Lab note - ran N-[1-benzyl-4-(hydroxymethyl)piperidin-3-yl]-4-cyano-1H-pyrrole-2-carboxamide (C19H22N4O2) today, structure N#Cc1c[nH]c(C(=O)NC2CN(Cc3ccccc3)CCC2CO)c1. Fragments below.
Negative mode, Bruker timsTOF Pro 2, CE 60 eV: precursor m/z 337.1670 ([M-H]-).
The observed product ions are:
90.023 20 C5H2N2-
91.031 100 C5H3N2-
116.025 2 C6H2N3-
117.045 2 C7H5N2-
118.017 15 C6H2N2O-
129.045 2
134.036 9 C6H4N3O-
158.036 7 C8H4N3O-
160.052 33 C8H6N3O-
172.051 6 C9H6N3O-
173.059 17
174.067 10 C9H8N3O-
186.068 2 C10H8N3O-
188.083 3 C10H10N3O-
215.094 16 C11H11N4O-
CCS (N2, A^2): 192.5
